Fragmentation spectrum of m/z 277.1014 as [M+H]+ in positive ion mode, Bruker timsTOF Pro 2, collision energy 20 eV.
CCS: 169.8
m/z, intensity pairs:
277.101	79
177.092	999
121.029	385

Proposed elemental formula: C14H16N2O2S. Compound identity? 4-(2-methylpropoxy)-N-(1,3-thiazol-2-yl)benzamide. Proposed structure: CC(C)COc1ccc(C(=O)Nc2nccs2)cc1.
